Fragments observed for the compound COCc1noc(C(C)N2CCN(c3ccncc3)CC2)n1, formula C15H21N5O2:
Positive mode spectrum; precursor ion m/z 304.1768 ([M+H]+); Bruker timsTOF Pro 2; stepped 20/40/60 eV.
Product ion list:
mass=78.034, height=0.022 "C5H4N+" | mass=79.042, height=0.044 "C5H5N+" | mass=80.050, height=0.054 "C5H6N+" | mass=84.081, height=0.056 "C5H10N+" | mass=93.057, height=0.214 "C6H7N+" |
mass=94.065, height=0.118 "C6H8N+" | mass=95.063, height=0.035 | mass=96.081, height=0.021 "C6H10N+" | mass=97.076, height=0.033 "C5H9N2+" | mass=105.045, height=0.031 "C6H5N2+" |
mass=107.061, height=0.217 "C6H7N2+" | mass=121.076, height=0.513 "C7H9N2+" | mass=133.076, height=0.087 "C8H9N2+" | mass=135.092, height=0.020 "C8H11N2+" | mass=161.095, height=0.046 |
mass=164.119, height=0.048 "C9H14N3+" | mass=190.135, height=1.000 "C11H16N3+" | mass=260.151, height=0.170 "C13H18N5O+" | mass=304.178, height=0.921 "C15H22N5O2+"
CCS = 173.8
